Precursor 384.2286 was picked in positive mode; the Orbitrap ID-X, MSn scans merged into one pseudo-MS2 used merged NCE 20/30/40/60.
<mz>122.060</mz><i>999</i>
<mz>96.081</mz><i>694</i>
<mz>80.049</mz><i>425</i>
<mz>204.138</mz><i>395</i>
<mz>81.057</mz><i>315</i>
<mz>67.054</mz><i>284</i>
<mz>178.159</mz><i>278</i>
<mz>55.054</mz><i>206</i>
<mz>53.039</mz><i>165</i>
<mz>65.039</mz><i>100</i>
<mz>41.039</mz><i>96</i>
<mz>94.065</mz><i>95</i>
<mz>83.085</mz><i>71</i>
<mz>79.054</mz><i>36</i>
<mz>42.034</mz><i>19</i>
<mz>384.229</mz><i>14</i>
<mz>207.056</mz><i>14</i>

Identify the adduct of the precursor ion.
[M+H]+
What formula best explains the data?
C22H29N3O3
Can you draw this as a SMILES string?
COc1cc(NC(=O)c2cc(C)n(C3CCCCC3)c2C)ccc1NC(C)=O
Can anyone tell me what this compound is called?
1-cyclohexyl-N-(4-acetamido-3-methoxyphenyl)-2,5-dimethyl-1H-pyrrole-3-carboxamide
